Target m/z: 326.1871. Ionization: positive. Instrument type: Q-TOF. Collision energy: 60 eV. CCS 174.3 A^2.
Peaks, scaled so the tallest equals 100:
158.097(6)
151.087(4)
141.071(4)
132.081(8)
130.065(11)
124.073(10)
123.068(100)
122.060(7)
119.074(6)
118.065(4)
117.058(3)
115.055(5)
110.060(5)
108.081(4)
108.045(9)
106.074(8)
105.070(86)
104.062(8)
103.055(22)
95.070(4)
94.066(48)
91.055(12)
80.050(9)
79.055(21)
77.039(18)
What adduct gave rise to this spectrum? [M+H]+. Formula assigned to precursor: C19H24N3O2+. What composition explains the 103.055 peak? C8H7+. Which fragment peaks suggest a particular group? 91.055 = benzyl/tropylium, 77.039 = phenyl. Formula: C19H23N3O2. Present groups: lactam, tertiary amine, benzene ring, pyridine. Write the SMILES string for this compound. O=C1NCCCN(Cc2ccn(C)c(=O)c2)C1Cc1ccccc1. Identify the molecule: 3-benzyl-4-[(1-methyl-2-oxo-1,2-dihydropyridin-4-yl)methyl]-1,4-diazepan-2-one.
